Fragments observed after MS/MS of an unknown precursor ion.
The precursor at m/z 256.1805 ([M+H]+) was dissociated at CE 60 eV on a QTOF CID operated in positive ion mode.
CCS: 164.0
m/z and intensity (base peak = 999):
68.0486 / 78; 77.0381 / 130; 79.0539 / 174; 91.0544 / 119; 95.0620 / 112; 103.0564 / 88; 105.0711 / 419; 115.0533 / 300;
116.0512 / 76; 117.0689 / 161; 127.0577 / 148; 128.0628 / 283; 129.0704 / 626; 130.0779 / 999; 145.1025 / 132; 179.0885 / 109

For [M+H]+ the neutral molecule weighs 256.1805 - 1.0073 = 255.1732.
Accurate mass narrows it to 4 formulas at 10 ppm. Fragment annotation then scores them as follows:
C6H19F2N9 +0.3 ppm, 33%
C16H21N3 -1.3 ppm, 80%
C13H22FN3O -5.7 ppm, 64%
C15H26ClN -8.4 ppm, 4%
The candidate C16H21N3 wins on explained fragment intensity; error -1.3 ppm, RDBE 8.
MS2 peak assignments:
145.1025 C11H13+, loss of C5H9N3
130.0779 C10H10+, loss of C6H12N3
129.0704 C10H9+, loss of C6H13N3
128.0628 C10H8+, loss of C6H14N3
105.0711 C8H9+, loss of C8H13N3
Likely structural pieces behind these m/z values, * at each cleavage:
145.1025 *C1CCCc2ccc(C)cc21
130.0779 *c1ccc2c(c1)C(*)CCC2
129.0704 *c1ccc2c(c1)C(*)CCC2
128.0628 *c1ccc2c(c1)C(*)CCC2
Match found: C16H21N3 / Cc1ccc2c(c1)C(NCc1n[nH]cc1C)CCC2
